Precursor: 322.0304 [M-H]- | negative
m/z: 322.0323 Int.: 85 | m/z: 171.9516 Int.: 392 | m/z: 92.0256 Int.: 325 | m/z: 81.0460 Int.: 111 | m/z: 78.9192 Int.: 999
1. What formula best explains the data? C12H14BrN5O
2. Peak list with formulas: 171.9516 C4H3BrN3-; 92.0256 C4H2N3-; 81.0460 C4H5N2-; 78.9192 Br-
3. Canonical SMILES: Cn1nccc1C1OCCC1Nc1ncncc1Br
4. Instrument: Bruker timsTOF Pro 2
5. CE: 40 eV
6. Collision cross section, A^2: 162.0
